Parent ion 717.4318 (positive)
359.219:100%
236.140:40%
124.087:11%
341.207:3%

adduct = [2M+H]+
formula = C18H26N6O2
smiles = OC1(Cc2nc(C3CC3)no2)CCCN(Cc2nnc3n2CCCC3)C1
instrument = Bruker timsTOF Pro 2
collision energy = stepped 20/40/60 eV
ccs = 259.4
